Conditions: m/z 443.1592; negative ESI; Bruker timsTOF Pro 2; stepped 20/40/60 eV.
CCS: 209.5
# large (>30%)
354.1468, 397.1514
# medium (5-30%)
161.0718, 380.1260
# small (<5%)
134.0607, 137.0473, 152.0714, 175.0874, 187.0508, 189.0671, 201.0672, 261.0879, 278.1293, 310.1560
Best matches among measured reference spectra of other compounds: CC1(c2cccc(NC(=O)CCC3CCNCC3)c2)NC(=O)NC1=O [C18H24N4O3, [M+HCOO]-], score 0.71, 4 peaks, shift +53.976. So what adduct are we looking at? [M+HCOO]-. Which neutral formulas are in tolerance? C20H22N4O5 (+5.0 ppm), C19H36Cl2S2 (-6.4 ppm), C19H27ClF4O2 (-6.5 ppm), C15H31N2O6PS (-7.7 ppm); 120 CHNOPSFCl formulas within 10 ppm. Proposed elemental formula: C20H22N4O5. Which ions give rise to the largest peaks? 397.1514 C20H21N4O5-; 380.1260 C20H18N3O5-; 354.1468 C19H20N3O4-; 161.0718 C9H9N2O-. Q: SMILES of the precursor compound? COc1cc(OC)cc(N2CCC(NC(=O)c3cccc(NC(N)=O)c3)C2=O)c1.
